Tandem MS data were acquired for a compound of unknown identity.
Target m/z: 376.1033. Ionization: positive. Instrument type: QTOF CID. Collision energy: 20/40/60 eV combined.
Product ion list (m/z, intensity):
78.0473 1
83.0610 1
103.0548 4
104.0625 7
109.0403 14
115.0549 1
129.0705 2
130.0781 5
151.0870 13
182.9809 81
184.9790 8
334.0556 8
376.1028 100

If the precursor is [M+H]+, then M = 376.1033 - 1.0073 = 375.0960 Da.
Elemental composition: C18H22BrN3O, +3.7 ppm, RDBE 9.
Sub-formulas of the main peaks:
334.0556 C15H17BrN3O+, loss of propene (C3H6)
182.9809 C8H8Br+, loss of C10H15N3O
151.0870 C8H11N2O+, loss of C10H12BrN
130.0781 C10H10+, loss of C8H13BrN3O
109.0403 C5H5N2O+, loss of C13H18BrN
104.0625 C8H8+, loss of C10H15BrN3O
103.0548 C8H7+, loss of C10H16BrN3O
Fragment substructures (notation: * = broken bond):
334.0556 *c1cc(C(=O)N2CCCc3c(Br)cccc3C2)n(C)n1
151.0870 *C(=O)c1cc(C(C)C)nn1C
109.0403 *C(=O)c1cc(*)nn1C
The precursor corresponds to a C18H22BrN3O species with structure CC(C)c1cc(C(=O)N2CCCc3c(Br)cccc3C2)n(C)n1.
